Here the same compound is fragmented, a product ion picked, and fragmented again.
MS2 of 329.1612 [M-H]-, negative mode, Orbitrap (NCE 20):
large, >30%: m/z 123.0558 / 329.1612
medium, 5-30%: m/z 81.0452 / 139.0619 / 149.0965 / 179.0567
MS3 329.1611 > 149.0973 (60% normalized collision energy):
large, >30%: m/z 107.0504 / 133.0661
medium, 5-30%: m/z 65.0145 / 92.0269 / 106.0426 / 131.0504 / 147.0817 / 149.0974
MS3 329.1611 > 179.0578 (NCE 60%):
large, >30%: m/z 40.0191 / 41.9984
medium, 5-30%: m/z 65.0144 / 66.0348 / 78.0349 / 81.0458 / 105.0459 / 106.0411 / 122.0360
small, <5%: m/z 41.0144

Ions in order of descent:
C17H21N4O3- -(C7H8N4O2)-> C10H13O-
C17H21N4O3- -(C10H14O)-> C7H7N4O2-
Q: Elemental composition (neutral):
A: C17H22N4O3
Q: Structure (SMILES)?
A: Cc1ccc(C(C)C)c(OCC(=O)NNC(=O)c2cc(C)[nH]n2)c1
